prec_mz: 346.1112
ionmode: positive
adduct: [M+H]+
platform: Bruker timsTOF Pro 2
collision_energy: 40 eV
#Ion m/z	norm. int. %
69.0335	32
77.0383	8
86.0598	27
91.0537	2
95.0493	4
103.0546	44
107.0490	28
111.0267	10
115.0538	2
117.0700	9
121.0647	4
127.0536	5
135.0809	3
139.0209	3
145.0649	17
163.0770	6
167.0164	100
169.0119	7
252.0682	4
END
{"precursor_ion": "C18H20NO4S+", "fragments": "167.0164 C8H7O2S+; 145.0649 C10H9O+; 117.0700 C9H9+; 111.0267 C6H7S+; 107.0490 C7H7O+; 103.0546 C8H7+; 86.0598 C4H8NO+; 69.0335 C4H5O+", "formula": "C18H19NO4S", "smiles": "O=C(CCCOc1ccccc1)NC1CS(=O)(=O)c2ccccc21", "name": "N-(1,1-dioxo-2,3-dihydro-1lambda6-benzothiophen-3-yl)-4-phenoxybutanamide"}
